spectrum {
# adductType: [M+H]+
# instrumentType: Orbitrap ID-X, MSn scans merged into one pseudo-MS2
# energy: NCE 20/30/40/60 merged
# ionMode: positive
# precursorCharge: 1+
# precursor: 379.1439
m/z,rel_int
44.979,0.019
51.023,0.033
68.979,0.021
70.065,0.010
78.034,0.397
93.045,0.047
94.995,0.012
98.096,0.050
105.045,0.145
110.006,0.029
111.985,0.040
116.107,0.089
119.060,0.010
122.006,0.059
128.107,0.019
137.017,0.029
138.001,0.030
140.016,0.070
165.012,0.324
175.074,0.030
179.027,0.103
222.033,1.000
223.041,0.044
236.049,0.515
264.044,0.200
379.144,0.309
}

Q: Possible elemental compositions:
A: C17H22N4O4S (+1.2 ppm), C10H19F5N8S (-1.9 ppm), C12H20ClF5N6 (+2.1 ppm), C16H27ClN2O4S (-3.7 ppm); 65 CHNOPSFCl formulas within 5 ppm
Q: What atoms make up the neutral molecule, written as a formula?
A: C17H22N4O4S
Q: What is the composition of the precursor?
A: C17H23N4O4S+
Q: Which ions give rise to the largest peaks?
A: 264.044 C11H10N3O3S+; 236.049 C10H10N3O2S+; 222.033 C9H8N3O2S+; 116.107 C6H14NO+; 78.034 C5H4N+
Q: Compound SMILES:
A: CC1CN(C(=O)CSc2ccnc3c2c(=O)n(C)c(=O)n3C)CC(C)O1
